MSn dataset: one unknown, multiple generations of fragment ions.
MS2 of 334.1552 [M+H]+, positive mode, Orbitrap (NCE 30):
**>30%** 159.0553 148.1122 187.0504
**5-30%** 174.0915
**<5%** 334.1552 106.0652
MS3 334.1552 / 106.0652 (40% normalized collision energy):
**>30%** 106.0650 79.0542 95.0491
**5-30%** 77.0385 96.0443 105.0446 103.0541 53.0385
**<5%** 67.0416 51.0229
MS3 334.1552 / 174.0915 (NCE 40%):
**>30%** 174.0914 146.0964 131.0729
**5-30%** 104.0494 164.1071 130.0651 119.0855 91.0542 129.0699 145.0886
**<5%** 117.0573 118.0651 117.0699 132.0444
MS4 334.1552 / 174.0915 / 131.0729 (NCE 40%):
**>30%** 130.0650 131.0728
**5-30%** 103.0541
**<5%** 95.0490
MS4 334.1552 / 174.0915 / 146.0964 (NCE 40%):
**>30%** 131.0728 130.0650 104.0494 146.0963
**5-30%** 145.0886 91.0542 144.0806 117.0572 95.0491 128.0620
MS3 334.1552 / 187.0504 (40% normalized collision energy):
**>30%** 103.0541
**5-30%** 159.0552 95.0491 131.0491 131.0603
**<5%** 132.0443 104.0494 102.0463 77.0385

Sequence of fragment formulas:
C20H20N3O2+, minus C13H12N2O2 gives C7H8N+
C20H20N3O2+, minus C9H8N2O gives C11H12NO+, minus C2H3O gives C9H9N+
C20H20N3O2+, minus C9H8N2O gives C11H12NO+, minus CO gives C10H12N+
C20H20N3O2+, minus C10H13N gives C10H7N2O2+
Q: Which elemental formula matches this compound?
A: C20H19N3O2
Q: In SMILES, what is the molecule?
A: CC1Cc2ccccc2N(C(=O)Cc2n[nH]c(=O)c3ccccc23)C1
